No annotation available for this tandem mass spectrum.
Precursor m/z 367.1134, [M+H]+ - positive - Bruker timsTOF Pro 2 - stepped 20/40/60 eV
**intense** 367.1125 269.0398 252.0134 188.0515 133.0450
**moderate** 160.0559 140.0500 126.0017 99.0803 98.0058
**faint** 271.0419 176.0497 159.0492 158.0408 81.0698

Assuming [M+H]+, subtracting the adduct gives 367.1134 - 1.0073 = 366.1061 Da for the neutral.
Elemental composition C17H19FN2O4S (+3.2 ppm, RDBE 9), picked from 132 formulas within 10 ppm.
Given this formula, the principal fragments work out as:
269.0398 C11H10FN2O3S+, loss of C6H10O
252.0134 C11H7FNO3S+, loss of C6H13NO
188.0515 C11H7FNO+, loss of C6H13NO3S
160.0559 C10H7FN+, loss of C7H13NO4S
140.0500 C10H6N+, loss of C7H14FNO4S
Possible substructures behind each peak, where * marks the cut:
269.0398 *NS(=O)(=O)c1cccnc1Oc1ccc(F)cc1
252.0134 *S(=O)(=O)c1cccnc1Oc1ccc(F)cc1
188.0515 *c1cccnc1Oc1ccc(F)cc1
Our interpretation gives 2-(4-fluorophenoxy)-N-(4-methyloxan-4-yl)pyridine-3-sulfonamide (C17H19FN2O4S): CC1(NS(=O)(=O)c2cccnc2Oc2ccc(F)cc2)CCOCC1
